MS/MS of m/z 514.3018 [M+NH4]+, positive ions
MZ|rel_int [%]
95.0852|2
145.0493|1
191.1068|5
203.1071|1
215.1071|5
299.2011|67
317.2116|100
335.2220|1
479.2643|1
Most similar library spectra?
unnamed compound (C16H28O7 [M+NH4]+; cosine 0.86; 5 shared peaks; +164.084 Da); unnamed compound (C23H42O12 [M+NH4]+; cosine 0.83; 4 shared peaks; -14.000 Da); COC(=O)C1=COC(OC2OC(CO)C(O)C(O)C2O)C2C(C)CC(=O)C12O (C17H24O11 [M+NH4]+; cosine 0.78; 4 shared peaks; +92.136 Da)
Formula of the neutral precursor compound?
C26H40O9
Product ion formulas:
317.2116 C20H29O3+, 299.2011 C20H27O2+, 215.1071 C14H15O2+, 191.1068 C12H15O2+
What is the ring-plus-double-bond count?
7
Identify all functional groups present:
phenol, alcohol, glycoside, benzene ring
SMILES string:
CC(C)c1cc2c(c(O)c1OC1OC(CO)C(O)C(O)C1O)CC1(O)CCC(O)C(C)(C)C1CC2
Instrument:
Orbitrap ID-X
Collision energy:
20% (normalized)
